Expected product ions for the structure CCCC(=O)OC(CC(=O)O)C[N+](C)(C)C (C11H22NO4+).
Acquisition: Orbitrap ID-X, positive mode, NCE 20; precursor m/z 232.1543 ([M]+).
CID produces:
(85.028, 1000)[C4H5O2+]  (232.155, 334)[C11H22NO4+]  (173.081, 200)[C8H13O4+]  (60.081, 139)[C3H10N+]  (144.102, 27)[C7H14NO2+]  (71.049, 21)[C4H7O+]
